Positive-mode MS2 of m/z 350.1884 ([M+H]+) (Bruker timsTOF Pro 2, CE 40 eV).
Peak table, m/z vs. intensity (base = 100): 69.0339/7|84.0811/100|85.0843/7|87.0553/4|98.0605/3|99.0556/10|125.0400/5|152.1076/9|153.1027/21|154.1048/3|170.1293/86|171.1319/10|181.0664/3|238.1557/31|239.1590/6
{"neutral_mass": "349.1802", "precursor_ion": "C18H25FN3O3+", "fragments": "170.1293 C8H16N3O+; 153.1027 C8H13N2O+; 84.0811 C5H10N+", "diagnostic_ions": "84.0811 = tetrahydropyridinium (piperidine type)", "formula": "C18H24FN3O3", "rdbe": "8", "groups": "amide; urea; benzene ring; piperidine; aryl fluoride", "smiles": "O=C(CCCOc1ccc(F)cc1)N1CCCC(N2CCNC2=O)C1"}
